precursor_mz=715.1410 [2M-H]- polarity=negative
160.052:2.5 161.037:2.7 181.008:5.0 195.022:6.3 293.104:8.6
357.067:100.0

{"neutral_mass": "358.0736", "formula": "C16H14N4O4S", "fragments": "293.104 C16H13N4O2-", "rdbe": "12", "smiles": "NC(=O)c1ccc(NC(=O)CN2C=Nc3ccccc3S2(=O)=O)cc1", "instrument": "Bruker timsTOF Pro 2", "collision_energy": "40 eV", "ccs": "246.8"}
